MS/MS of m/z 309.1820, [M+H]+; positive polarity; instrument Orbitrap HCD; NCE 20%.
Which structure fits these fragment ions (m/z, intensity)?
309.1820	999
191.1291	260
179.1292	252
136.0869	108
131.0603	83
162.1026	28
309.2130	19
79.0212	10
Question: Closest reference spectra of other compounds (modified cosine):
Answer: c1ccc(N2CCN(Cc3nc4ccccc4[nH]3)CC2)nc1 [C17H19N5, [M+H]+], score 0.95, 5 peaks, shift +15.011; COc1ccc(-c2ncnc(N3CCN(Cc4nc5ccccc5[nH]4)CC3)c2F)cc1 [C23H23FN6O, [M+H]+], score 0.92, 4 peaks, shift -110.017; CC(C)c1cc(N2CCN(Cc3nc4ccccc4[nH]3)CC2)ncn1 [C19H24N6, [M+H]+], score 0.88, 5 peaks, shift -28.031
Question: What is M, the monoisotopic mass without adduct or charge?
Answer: 308.1749
Question: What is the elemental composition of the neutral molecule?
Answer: C17H20N6
Question: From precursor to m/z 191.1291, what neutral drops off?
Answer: C7H6N2
Question: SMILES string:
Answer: Cc1nccc(N2CCN(Cc3nc4ccccc4[nH]3)CC2)n1
